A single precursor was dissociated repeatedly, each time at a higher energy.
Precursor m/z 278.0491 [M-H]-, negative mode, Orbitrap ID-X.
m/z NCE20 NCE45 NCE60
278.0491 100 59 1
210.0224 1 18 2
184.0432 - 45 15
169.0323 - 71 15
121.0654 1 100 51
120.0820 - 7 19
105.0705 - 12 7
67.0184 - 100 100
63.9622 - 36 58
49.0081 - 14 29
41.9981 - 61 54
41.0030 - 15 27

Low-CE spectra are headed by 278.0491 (C13H12NO4S-); high-CE spectra are headed by 67.0184 (C4H3O-).
Annotate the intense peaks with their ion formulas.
210.0224 C9H8NO3S-, 184.0432 C8H10NO2S-, 169.0323 C8H9O2S-, 105.0705 C8H9-, 67.0184 C4H3O-, 63.9622 O2S-, 49.0081 C4H-, 41.9981 CNO-
Assigned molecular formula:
C13H13NO4S
In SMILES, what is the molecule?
Cc1ccc(S(=O)(=O)NC(=O)c2ccco2)cc1C
